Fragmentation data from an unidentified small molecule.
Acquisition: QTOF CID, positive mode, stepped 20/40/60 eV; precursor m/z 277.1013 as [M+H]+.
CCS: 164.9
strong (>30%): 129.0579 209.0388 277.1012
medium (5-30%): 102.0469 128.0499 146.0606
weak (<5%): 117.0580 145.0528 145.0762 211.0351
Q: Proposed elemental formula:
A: C14H16N2O2S
Q: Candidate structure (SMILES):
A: CC1CC(NS(=O)(=O)c2cccc3ccncc23)C1
